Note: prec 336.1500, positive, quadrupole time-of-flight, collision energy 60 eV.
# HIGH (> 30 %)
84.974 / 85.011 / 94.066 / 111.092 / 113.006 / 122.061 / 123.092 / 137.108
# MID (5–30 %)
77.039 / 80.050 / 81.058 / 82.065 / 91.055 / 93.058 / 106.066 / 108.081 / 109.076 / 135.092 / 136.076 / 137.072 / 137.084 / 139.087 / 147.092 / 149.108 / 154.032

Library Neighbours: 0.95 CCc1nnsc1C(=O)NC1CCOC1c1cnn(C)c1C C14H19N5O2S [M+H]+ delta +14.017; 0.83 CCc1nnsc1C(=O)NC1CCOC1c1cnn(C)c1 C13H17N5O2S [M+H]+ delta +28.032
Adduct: [M+H]+
Candidate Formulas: C14H26ClN3O2S (-2.1 ppm), C15H21N5O2S (+3.4 ppm), C14H25NO6S (+7.4 ppm); 45 CHNOPSFCl formulas within 10 ppm
Formula: C15H21N5O2S
Fragments: 149.108 C9H13N2+, 137.108 C8H13N2+, 123.092 C7H11N2+, 122.061 C7H8NO+, 111.092 C6H11N2+, 109.076 C6H9N2+, 108.081 C7H10N+, 94.066 C6H8N+
Name: 4-ethyl-N-[(2R,3S)-2-(1,3,5-trimethyl-1H-pyrazol-4-yl)oxolan-3-yl]-1,2,3-thiadiazole-5-carboxamide
Smiles: CCc1nnsc1C(=O)NC1CCOC1c1c(C)nn(C)c1C
